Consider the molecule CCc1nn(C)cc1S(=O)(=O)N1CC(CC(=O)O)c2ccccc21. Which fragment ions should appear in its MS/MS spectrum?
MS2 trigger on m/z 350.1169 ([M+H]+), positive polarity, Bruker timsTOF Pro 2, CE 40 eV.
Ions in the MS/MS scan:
83.061:4[C4H7N2+] 91.055:2[C7H7+] 95.061:8[C5H7N2+] 109.077:42[C6H9N2+] 111.092:8[C6H11N2+] 117.058:25[C8H7N+] 118.066:100[C8H8N+] 130.066:20[C9H8N+] 173.039:12 175.055:11 177.079:16[C10H11NO2+]
Collision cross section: 172.8
